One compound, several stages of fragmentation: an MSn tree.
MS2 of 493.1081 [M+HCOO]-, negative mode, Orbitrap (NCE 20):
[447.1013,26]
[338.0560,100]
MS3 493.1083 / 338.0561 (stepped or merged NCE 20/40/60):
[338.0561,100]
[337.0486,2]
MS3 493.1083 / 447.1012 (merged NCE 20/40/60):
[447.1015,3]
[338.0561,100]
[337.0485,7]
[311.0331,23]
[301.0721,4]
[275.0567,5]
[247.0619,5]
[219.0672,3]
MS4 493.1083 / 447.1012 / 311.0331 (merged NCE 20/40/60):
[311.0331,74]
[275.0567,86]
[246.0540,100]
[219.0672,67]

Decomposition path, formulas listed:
C25H19ClFN4O4-, minus CH2O2 gives C24H17ClFN4O2-, minus C9H9F gives C15H8ClN4O2-
1. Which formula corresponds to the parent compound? C24H18ClFN4O2
2. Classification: Organoheterocyclic compounds > Diazanaphthalenes > Benzodiazines
3. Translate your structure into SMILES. C=CC(=O)Nc1ccc2ncnc(Nc3ccc(OCc4cccc(F)c4)c(Cl)c3)c2c1
4. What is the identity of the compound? Allitinib
